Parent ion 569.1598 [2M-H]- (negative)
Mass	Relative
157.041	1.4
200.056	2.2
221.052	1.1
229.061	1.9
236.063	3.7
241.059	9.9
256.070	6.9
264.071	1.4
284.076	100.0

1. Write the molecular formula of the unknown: C11H10F3N5O
2. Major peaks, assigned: 284.076 C11H9F3N5O-
3. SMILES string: O=C(CC(F)(F)F)Nc1ccc(Cc2nnn[nH]2)cc1
4. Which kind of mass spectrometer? Bruker timsTOF Pro 2
5. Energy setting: 40 eV
6. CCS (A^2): 217.4
